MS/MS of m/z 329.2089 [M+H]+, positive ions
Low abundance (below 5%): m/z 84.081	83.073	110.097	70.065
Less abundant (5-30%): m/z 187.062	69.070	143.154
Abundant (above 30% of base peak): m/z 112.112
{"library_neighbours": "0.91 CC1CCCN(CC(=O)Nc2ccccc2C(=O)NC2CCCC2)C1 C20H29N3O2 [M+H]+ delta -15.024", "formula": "C17H24N6O", "smiles": "CC1CN(C)CCC1N(C)C(=O)Nc1cnn(-c2ccccc2)n1", "instrument": "Bruker timsTOF Pro 2", "collision_energy": "40 eV", "ccs": "187.5"}
